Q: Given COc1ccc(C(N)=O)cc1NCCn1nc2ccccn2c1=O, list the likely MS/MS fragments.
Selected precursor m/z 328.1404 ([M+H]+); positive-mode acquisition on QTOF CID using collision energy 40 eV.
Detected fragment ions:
[116.0497,38];[133.0528,32];[134.0601,29];[135.0681,100];[148.0761,68];[162.0540,38];[212.0948,56];[213.1006,30];[254.0933,36];[255.0973,21];[283.1185,54];[311.1139,58]
